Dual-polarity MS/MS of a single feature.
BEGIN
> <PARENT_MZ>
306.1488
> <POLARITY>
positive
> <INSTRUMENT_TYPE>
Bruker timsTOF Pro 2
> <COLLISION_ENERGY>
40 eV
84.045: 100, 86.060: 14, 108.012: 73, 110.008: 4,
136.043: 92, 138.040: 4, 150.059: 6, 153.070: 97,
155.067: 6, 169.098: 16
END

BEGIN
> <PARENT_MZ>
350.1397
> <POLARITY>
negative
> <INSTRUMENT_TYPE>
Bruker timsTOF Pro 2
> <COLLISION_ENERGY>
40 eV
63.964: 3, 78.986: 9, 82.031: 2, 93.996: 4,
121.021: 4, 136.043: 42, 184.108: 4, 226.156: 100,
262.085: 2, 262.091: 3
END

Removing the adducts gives 305.1415 from 306.1488 as [M+H]+; 305.1415 from 350.1397 as [M+HCOO]-.
Write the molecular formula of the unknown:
C12H23N3O4S
Label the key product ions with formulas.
from the [M+H]+ precursor, 169.098 C8H13N2O2+; 136.043 C4H10NO2S+; 108.012 C2H6NO2S+; 86.060 C4H8NO+; 84.045 C4H6NO+
Resolved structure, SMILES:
CC(C)N(CCCNC(=O)C1CCC(=O)N1)S(C)(=O)=O
Compound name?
5-oxo-N-{3-[N-(propan-2-yl)methanesulfonamido]propyl}pyrrolidine-2-carboxamide
